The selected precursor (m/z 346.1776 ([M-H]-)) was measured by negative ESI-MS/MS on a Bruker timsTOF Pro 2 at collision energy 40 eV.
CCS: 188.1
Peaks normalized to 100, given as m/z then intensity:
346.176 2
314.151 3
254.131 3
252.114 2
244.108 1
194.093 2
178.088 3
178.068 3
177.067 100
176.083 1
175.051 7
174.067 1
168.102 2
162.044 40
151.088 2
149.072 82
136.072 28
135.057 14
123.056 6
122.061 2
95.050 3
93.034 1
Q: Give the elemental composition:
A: C18H25N3O4
Q: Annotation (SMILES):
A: CCc1ccc(C(COC)NC(=O)CCc2c(C)nc(C)[nH]c2=O)o1
